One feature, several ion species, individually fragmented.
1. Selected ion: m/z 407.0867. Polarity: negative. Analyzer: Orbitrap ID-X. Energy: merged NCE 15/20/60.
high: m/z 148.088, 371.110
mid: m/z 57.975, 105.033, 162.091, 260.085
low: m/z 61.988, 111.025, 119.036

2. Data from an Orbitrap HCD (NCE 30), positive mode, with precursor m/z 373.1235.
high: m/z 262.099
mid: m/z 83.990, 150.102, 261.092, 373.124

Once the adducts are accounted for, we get 372.1173 from 407.0867 as [M+Cl]-; 372.1162 from 373.1235 as [M+H]+.
Formula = C17H17FN6OS
Fragments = from the [M+Cl]- precursor, 371.110 C17H16FN6OS-, 111.025 C6H4FO-
Smiles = CC(C)Cc1cc(-c2nn3c(COc4ccc(F)cc4)nnc3s2)n[nH]1
